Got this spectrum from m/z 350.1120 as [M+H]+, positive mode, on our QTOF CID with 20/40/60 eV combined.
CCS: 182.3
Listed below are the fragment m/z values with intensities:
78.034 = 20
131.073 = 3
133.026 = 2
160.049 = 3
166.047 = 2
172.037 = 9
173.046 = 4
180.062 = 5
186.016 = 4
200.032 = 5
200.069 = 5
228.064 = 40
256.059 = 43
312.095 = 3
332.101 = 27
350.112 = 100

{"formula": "C17H14F3N3O2", "fragments": "332.101 C17H13F3N3O+; 256.059 C12H9F3NO2+; 228.064 C11H9F3NO+", "groups": "amide; lactam; benzene ring; pyridine; trifluoromethyl", "smiles": "O=C(Nc1ccccn1)c1cc(N2CCCC2=O)cc(C(F)(F)F)c1"}
